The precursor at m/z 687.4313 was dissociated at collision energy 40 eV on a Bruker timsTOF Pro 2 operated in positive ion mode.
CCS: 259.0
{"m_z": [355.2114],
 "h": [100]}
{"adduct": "[2M+Na]+", "neutral_mass": "332.2212", "formula": "C18H28N4O2", "fragments": "355.2114 C18H28N4NaO2+"}
